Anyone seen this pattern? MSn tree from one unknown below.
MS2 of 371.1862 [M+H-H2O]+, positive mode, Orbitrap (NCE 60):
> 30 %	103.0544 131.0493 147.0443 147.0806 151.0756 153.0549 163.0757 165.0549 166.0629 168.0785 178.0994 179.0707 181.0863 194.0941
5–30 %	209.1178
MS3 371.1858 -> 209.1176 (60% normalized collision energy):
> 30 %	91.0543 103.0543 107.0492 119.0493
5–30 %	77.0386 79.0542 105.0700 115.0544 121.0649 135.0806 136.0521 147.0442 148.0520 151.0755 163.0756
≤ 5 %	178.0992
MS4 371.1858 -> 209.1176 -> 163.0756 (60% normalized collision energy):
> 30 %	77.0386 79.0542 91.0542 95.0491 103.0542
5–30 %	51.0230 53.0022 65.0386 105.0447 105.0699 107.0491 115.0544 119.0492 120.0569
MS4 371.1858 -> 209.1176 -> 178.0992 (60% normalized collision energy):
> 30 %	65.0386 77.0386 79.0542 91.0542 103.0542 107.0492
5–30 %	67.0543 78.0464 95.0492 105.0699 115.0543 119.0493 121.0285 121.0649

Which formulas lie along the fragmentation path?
C22H27O5+ -(C10H10O2)-> C12H17O3+ -(C2H6O)-> C10H11O2+
C22H27O5+ -(C10H10O2)-> C12H17O3+ -(CH3O)-> C11H14O2+
formula: C22H28O6
smiles: COc1cc(C=CCO)ccc1OC(C)Cc1cc(OC)c(OC)c(OC)c1
